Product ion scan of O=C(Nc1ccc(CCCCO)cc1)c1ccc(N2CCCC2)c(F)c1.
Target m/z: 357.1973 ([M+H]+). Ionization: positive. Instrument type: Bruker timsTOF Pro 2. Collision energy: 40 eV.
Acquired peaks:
150.036:7[C8H5FNO+] 164.088:10[C10H11FN+] 166.104:4[C10H13FN+] 192.083:100[C11H11FNO+]
Collision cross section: 194.4
